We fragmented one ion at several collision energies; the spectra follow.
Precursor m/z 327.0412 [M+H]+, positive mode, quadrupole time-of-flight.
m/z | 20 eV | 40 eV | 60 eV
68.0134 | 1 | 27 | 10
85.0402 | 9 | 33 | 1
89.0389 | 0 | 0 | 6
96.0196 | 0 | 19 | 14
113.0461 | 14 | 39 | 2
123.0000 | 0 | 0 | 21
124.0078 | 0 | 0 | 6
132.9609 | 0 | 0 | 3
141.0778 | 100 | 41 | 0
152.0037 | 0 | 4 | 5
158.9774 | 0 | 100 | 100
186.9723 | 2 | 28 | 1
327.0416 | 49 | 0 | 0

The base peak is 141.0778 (C5H9N4O+) when the collision energy is low and 158.9774 (C7H5Cl2+) when it is high.
Q: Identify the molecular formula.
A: C13H12Cl2N4O2
Q: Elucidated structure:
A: CCn1nncc1C(=O)NC1COc2c1ccc(Cl)c2Cl
